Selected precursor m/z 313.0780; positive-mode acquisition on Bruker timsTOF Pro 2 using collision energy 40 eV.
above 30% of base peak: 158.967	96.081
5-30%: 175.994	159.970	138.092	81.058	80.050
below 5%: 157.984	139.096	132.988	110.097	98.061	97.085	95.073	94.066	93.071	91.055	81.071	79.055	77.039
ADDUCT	[M+H]+
FORMULA	C14H17ClN2O2S
SMILES	Cc1csc(C(=O)NC(C)(C)c2c(C)noc2C)c1Cl
